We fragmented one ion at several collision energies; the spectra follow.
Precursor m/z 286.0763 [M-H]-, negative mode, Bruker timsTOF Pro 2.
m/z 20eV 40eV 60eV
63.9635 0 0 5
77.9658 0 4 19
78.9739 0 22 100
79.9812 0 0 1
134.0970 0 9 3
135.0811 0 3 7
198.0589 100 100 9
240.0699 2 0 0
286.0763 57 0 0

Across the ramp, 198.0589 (C9H12NO2S-) is the base peak at the low end and 78.9739 (HNO2S-) at the high end.
FORMULA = C12H17NO5S
SMILES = Cc1cc(C)c(S(=O)(=O)NCC(O)C(=O)O)c(C)c1
